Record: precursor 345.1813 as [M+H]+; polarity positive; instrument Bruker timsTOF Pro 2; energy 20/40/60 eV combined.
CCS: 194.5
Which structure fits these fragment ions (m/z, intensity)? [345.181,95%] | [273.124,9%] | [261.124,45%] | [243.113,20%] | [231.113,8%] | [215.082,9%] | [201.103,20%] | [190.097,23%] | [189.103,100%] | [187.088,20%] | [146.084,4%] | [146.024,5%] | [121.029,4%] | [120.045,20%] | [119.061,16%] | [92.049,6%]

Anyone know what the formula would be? C19H24N2O4
Give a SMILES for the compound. Cc1nc(-c2ccc(NC(=O)CCOC3CCOCC3)cc2)oc1C
Annotated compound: N-[4-(4,5-dimethyl-1,3-oxazol-2-yl)phenyl]-3-(oxan-4-yloxy)propanamide
